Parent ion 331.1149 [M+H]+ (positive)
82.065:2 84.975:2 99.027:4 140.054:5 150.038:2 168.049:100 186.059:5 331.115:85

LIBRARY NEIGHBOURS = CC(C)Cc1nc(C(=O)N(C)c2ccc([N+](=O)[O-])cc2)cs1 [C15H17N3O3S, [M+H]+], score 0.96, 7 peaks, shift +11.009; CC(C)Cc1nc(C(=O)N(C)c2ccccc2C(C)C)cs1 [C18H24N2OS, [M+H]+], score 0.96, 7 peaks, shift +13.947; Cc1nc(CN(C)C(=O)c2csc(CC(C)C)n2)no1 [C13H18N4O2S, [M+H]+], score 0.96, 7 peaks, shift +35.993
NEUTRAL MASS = 330.1072
FORMULA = C14H22N2O3S2
SMILES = CC(C)Cc1nc(C(=O)N2CCC(C)S(=O)(=O)CC2)cs1
INSTRUMENT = Bruker timsTOF Pro 2
COLLISION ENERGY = stepped 20/40/60 eV
CCS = 172.1
